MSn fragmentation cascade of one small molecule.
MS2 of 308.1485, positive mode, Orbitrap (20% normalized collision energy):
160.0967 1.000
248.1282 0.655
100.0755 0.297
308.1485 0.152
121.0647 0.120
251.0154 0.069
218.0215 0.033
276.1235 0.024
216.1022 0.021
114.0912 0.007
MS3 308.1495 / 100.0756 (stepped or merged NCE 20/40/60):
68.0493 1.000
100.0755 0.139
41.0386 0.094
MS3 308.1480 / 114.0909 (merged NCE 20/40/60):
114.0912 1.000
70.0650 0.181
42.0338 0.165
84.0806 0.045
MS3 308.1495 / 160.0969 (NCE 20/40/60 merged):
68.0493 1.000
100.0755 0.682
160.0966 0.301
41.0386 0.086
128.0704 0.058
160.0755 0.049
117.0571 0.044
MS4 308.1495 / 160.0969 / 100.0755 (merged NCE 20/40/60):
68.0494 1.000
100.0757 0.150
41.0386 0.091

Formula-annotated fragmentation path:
C16H22NO5+, minus C11H12O4 gives C5H10NO+
C16H22NO5+, minus C10H10O4 gives C6H12NO+
C16H22NO5+, minus C9H8O2 gives C7H14NO3+, minus C2H4O2 gives C5H10NO+
ADDUCT	[M+H]+
FORMULA	C16H21NO5
SMILES	COC(=O)C1CC(OC)CN1C(=O)Cc1cccc(OC)c1
